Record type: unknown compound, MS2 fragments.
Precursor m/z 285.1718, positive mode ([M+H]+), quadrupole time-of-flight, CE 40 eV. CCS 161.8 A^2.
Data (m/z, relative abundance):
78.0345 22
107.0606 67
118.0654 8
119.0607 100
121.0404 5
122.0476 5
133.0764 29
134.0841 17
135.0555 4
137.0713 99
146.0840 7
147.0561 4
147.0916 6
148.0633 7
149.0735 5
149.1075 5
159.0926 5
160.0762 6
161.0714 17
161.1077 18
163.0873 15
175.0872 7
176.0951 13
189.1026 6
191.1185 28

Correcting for [M+H]+, the parent compound comes out at 285.1718 - 1.0073 = 284.1645 Da.
Only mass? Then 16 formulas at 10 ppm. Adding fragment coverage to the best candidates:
C13H21FN4O2 -1.2 ppm, 90%
C16H20N4O +2.9 ppm, 99%
C14H25N2O2P -3.0 ppm, 91%
C9H17FN10 +8.3 ppm, 56%
C13H24N4OS -9.0 ppm, 90%
Note: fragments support C16H20N4O best. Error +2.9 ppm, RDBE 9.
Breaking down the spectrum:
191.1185 C11H15N2O+, loss of C5H6N2
161.1077 C10H13N2+, loss of C6H8N2O
137.0713 C7H9N2O+, loss of C9H12N2
133.0764 C8H9N2+, loss of C8H12N2O
119.0607 C7H7N2+, loss of C9H14N2O
107.0606 C6H7N2+, loss of C10H14N2O
78.0345 C5H4N+, loss of C11H17N3O
With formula C16H20N4O, the structure that explains the spectrum is COc1cccnc1N1CCC(CNc2ccccn2)C1.
